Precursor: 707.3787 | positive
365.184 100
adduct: [2M+Na]+
formula: C20H26N2O3
smiles: COc1ccc2cc(CN(C)C(=O)NC(C)C3CCCO3)ccc2c1
name: 1-[(6-methoxynaphthalen-2-yl)methyl]-1-methyl-3-[1-(oxolan-2-yl)ethyl]urea
instrument: Bruker timsTOF Pro 2
collision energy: stepped 20/40/60 eV
ccs: 263.7
